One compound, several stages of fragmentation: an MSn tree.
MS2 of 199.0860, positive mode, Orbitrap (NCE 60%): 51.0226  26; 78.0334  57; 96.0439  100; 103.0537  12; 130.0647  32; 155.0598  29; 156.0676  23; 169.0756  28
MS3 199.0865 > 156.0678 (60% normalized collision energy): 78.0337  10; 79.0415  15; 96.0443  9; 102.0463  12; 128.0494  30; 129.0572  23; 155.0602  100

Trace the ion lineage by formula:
C12H11N2O+ -(C2H3O)-> C10H8N2+
What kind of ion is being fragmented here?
[M+H-H2O]+
Provide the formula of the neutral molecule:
C12H12N2O2
Annotation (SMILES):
Cc1cc(C(=O)O)c(C)n1-c1ccccn1
Proper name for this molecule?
2,5-dimethyl-1-(pyridin-2-yl)-1H-pyrrole-3-carboxylic acid
